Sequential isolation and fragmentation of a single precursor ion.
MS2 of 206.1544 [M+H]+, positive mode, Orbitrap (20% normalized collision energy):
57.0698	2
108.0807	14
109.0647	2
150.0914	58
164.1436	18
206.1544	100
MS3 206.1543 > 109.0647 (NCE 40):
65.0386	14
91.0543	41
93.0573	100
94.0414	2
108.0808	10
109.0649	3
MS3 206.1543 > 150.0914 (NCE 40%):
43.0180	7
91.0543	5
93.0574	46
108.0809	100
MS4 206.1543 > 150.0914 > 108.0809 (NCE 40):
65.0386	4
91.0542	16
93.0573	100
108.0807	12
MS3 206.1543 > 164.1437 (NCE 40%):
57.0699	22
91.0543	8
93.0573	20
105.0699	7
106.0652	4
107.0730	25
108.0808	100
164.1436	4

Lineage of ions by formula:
C13H20NO+ -(C4H8)-> C9H12NO+ -(C2H2O)-> C7H10N+
C13H20NO+ -(C2H2O)-> C11H18N+
- Neutral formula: C13H19NO
- What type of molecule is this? Anilides
- Structure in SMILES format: CCCCc1ccc(NC(C)=O)c(C)c1
